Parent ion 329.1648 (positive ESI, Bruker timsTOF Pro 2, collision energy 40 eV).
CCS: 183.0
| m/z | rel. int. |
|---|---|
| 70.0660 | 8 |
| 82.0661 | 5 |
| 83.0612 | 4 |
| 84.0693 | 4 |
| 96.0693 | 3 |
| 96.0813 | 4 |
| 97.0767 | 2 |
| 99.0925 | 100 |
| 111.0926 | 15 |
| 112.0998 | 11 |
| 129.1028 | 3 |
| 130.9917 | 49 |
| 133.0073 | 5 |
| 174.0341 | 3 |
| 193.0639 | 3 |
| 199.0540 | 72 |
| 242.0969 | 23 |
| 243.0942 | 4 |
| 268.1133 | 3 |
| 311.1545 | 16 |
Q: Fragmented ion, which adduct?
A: [M+H]+
Q: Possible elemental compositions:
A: C15H30Cl2O3 (+1.0 ppm), C14H24N4O3S (+1.9 ppm), C12H26F2N4S2 (+2.5 ppm); 42 CHNOPSFCl formulas within 10 ppm
Q: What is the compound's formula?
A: C14H24N4O3S
Q: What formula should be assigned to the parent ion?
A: C14H25N4O3S+
Q: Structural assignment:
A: CN1CCN(S(=O)(=O)c2cnn(C3CCCC3)c2)CC1CO
